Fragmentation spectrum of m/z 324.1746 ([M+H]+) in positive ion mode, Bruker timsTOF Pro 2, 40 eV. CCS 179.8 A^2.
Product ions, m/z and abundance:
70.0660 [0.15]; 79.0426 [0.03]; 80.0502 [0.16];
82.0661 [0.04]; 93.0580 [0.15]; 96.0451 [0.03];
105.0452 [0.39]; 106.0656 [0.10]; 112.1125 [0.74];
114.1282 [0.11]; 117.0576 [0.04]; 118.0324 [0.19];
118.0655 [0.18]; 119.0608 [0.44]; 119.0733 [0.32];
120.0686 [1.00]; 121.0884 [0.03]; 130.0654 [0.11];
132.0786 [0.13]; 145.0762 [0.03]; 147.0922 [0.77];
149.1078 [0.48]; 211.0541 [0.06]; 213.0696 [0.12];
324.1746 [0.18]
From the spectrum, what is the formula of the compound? C16H25N3O2S. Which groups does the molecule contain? sulfonamide; pyridine; piperidine; pyrrolidine. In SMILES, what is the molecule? CCC1CCN(S(=O)(=O)N2CCCC2c2cccnc2)CC1.
